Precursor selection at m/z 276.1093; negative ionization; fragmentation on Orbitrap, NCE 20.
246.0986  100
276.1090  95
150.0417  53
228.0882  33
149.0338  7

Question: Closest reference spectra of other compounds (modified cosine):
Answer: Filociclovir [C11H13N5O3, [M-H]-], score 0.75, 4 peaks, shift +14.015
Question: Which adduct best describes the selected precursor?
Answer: [M-H]-
Question: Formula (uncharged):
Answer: C12H15N5O3
Question: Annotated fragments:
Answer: 246.0986 C11H12N5O2-, 228.0882 C11H10N5O-, 150.0417 C5H4N5O-, 149.0338 C5H3N5O-
Question: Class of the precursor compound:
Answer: Nucleosides, nucleotides, and analogues / Nucleoside and nucleotide analogues
Question: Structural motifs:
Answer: alcohol; imidazole; pyrimidine
Question: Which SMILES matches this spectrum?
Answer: C1(O)CC(n2cnc3c(=O)nc(N)[nH]c32)C(=C)C1CO
Question: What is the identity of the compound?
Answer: Entecavir
